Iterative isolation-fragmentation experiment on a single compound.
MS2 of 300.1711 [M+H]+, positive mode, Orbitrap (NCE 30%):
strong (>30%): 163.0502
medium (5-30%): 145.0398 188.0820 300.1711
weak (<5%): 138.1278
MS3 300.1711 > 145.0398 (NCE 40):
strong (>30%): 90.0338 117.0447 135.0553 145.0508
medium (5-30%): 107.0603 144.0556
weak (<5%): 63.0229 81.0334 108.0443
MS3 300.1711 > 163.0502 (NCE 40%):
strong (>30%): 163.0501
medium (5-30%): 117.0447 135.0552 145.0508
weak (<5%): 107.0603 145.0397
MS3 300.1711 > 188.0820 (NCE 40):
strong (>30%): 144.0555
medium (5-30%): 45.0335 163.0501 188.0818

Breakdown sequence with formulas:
C17H22N3O2+ -(C9H17NO)-> C8H5N2O+
C17H22N3O2+ -(C7H12O)-> C10H10N3O+
Question: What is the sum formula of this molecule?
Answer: C17H21N3O2
Question: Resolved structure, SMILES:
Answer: O=C(c1cccc2[nH]cnc12)N1CCOCC2(CCCC2)C1
